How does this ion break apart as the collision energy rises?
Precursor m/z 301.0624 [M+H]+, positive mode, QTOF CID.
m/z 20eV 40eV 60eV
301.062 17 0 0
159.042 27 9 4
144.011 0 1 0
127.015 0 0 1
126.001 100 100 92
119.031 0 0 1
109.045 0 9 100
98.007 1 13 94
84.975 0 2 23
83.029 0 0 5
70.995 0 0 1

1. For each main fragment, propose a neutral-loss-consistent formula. 159.042 C8H6F3+, 126.001 C5H4NOS+
2. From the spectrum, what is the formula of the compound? C13H11F3N2OS
3. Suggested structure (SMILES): Cc1nc(C(=O)NC(c2ccccc2)C(F)(F)F)cs1
